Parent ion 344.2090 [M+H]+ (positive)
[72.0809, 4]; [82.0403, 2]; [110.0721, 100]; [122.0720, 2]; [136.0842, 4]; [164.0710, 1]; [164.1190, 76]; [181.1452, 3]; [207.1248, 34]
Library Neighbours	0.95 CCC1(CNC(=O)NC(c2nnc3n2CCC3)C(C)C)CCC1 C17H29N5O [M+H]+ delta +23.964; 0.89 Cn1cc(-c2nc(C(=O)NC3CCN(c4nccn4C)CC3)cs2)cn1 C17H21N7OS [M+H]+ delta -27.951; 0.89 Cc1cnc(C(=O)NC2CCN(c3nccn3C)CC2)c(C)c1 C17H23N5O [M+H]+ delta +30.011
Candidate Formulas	C18H25N5O2 (+2.6 ppm), C14H31ClFN3O3 (-6.0 ppm), C17H29NO6 (+6.5 ppm), C15H26F5N3 (-8.6 ppm); 28 CHNOPSFCl formulas within 10 ppm
Formula	C18H25N5O2
Smiles	O=C(NCCOc1ccccc1)NC(c1nnc2n1CCC2)C(C)C
Instrument	Bruker timsTOF Pro 2
Collision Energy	40 eV
Ccs	178.3
